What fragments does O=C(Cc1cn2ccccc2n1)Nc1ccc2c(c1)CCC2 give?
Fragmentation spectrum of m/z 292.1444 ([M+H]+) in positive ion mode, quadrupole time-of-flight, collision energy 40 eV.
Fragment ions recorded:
moderate, 5-30%: [105.045	159.056]
intense, >30%: [131.061]
